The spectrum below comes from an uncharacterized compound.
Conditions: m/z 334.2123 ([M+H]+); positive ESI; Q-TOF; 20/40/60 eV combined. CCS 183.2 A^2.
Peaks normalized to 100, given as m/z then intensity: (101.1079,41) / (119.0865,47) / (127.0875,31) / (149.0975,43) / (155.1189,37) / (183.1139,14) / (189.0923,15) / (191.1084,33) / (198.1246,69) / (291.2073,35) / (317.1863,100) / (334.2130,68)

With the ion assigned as [M+H]+, the free molecule has mass 334.2123 - 1.0073 = 333.2050.
16 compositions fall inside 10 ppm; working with C18H27N3O3 (-0.7 ppm; RDBE 7).
Observed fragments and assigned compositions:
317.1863 C18H25N2O3+, loss of ammonia (H3N)
291.2073 C17H27N2O2+, loss of isocyanic acid (CHNO)
198.1246 C9H16N3O2+, loss of C9H12O
155.1189 C8H15N2O+, loss of C10H13NO2
149.0975 C10H13O+, loss of C8H15N3O2
119.0865 C9H11+, loss of C9H17N3O3
101.1079 C5H13N2+, loss of C13H15NO3
Observed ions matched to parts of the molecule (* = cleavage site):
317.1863 *C(=O)N1CCCN(C(=O)CCOc2cc(C)cc(C)c2C)CC1
291.2073 *N1CCCN(C(=O)CCOc2cc(C)cc(C)c2C)CC1
198.1246 *CCC(=O)N1CCCN(C(N)=O)CC1
155.1189 *CCC(=O)N1CCCN(*)CC1
Verdict: Cc1cc(C)c(C)c(OCCC(=O)N2CCCN(C(N)=O)CC2)c1 (formula C18H27N3O3).
